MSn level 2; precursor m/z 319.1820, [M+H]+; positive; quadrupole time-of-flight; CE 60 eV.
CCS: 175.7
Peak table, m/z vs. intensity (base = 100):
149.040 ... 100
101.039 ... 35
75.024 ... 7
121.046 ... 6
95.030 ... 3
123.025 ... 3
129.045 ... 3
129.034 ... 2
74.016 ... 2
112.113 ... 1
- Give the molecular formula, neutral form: C18H23FN2O2
- Structure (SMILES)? CCC1CN(C(C)=O)CCC1NCc1cc2cc(F)ccc2o1
